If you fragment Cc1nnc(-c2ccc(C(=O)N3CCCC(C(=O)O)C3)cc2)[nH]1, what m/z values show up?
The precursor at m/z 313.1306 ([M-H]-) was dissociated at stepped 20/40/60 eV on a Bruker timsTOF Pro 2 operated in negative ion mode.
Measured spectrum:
313.1314[63.9%] [C16H17N4O3-] | 269.1412[100.0%] [C15H17N4O-] | 158.0725[72.9%] [C9H8N3-] | 157.0643[5.4%] [C11H9O-] | 115.0436[7.1%] [C8H5N-]
